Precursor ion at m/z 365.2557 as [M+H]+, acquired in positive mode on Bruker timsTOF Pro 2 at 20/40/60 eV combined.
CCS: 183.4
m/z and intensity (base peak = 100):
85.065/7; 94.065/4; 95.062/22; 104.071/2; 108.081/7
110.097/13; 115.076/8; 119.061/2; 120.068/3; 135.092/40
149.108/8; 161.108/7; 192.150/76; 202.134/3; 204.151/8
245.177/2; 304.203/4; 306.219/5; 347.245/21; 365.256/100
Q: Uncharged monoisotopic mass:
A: 364.2474
Q: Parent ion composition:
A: C19H33N4O3+
Q: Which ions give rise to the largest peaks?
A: 192.150 C11H18N3+; 135.092 C8H11N2+; 95.062 C5H7N2+
Q: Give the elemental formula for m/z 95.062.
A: C5H7N2+
Q: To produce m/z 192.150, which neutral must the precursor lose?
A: C8H15NO3
Q: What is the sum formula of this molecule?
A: C19H32N4O3
Q: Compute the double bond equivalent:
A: 6
Q: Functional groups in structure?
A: amide, tertiary amine, piperidine, pyrazole
Q: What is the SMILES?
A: CN(CC1CCCN(C)C1c1cnn(C)c1)C(=O)COCC1CCCO1
